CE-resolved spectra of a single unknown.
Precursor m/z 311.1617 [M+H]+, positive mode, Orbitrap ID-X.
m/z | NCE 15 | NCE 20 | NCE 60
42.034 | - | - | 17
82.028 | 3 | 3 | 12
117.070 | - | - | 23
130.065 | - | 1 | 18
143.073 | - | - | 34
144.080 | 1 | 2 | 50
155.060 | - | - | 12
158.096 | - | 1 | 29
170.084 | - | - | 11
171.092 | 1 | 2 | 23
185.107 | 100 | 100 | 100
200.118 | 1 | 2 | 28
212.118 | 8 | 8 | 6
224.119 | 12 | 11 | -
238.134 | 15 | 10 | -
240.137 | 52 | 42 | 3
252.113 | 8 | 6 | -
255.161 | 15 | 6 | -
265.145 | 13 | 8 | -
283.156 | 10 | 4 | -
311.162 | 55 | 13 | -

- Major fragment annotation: 200.118 C12H14N3+, 185.107 C12H13N2+, 171.092 C11H11N2+, 170.084 C11H10N2+, 155.060 C10H7N2+, 130.065 C9H8N+, 42.034 C2H4N+
- Elemental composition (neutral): C16H18N6O
- Propose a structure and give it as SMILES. Cn1cc(-c2ccc(CCNC(=O)c3cn(C)nn3)cc2)cn1
